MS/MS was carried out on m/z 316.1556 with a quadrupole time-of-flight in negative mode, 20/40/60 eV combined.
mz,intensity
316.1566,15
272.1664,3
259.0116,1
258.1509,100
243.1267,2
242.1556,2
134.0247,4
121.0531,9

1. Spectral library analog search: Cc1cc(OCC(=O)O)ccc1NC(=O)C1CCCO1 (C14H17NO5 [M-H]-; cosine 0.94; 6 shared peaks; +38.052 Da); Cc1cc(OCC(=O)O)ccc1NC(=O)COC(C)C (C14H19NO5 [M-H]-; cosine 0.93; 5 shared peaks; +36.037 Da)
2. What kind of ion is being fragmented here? [M-H]-
3. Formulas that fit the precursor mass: C18H23NO4 (+0.5 ppm), C12H24N5O3P (+3.8 ppm), C18H24ClN3 (-9.5 ppm); 26 CHNOPSFCl formulas within 10 ppm
4. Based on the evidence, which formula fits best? C18H23NO4
5. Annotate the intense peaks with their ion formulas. 258.1509 C16H20NO2-; 134.0247 C7H4NO2-; 121.0531 C7H7NO-
6. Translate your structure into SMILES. Cc1cc(OCC(=O)O)ccc1NC(=O)CC1CC2CCC1C2
